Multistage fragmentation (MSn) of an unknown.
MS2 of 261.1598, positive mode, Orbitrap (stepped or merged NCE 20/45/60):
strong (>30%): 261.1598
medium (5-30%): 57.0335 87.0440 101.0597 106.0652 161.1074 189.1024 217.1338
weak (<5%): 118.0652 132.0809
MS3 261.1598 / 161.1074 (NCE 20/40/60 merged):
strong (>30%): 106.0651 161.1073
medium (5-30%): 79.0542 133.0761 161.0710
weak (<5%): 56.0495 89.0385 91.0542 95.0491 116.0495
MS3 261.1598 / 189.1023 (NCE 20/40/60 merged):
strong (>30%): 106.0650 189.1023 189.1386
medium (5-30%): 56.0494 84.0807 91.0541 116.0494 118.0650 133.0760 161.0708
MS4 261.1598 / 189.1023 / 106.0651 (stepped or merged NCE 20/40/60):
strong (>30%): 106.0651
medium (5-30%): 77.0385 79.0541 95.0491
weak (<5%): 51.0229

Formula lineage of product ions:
C15H21N2O2+, minus C5H8O2 gives C10H13N2+
C15H21N2O2+, minus C4H8O gives C11H13N2O+, minus C4H5NO gives C7H8N+
- Ionized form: [M+H-H2O]+
- Provide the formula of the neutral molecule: C15H22N2O3
- Which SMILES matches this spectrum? C(C)NCc1ccccc1NC(=O)C1OCCOC1C
